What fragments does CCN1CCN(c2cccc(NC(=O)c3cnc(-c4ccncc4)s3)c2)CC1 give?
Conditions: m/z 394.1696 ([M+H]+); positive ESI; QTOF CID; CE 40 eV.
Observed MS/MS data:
strong (>30%): 163.033 [C8H7N2S+] 323.097 [C17H15N4OS+] 394.170 [C21H24N5OS+]
medium (5-30%): 72.082 [C4H10N+] 118.066 [C8H8N+] 136.076 161.018 [C8H5N2S+] 161.072 [C9H9N2O+] 189.013 [C9H5N2OS+] 232.146 [C13H18N3O+] 307.066 [C16H11N4OS+] 335.098 [C18H15N4OS+] 363.116 [C19H17N5OS+] 366.140 [C19H20N5OS+] 392.156
weak (<5%): 219.059
